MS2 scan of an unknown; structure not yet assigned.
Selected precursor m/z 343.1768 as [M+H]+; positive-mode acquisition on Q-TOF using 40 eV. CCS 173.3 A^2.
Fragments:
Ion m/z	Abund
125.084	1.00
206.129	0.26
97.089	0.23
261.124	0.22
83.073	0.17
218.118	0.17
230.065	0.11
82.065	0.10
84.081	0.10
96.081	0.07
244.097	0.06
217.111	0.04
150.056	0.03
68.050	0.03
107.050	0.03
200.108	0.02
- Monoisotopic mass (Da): 342.1692
- Report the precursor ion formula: C18H23N4O3+
- Interpreted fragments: 261.124 C14H17N2O3+; 206.129 C11H16N3O+; 97.089 C6H11N+
- Give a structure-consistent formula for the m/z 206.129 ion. C11H16N3O+
- If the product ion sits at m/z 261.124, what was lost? C4H6N2
- Which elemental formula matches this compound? C18H22N4O3
- Number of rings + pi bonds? 10
- What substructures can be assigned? amide; benzene ring; pyrrolidine; pyrazole
- Structure, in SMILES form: Cc1cnn(CC2CCCN2C(=O)COc2ccc(C(N)=O)cc2)c1
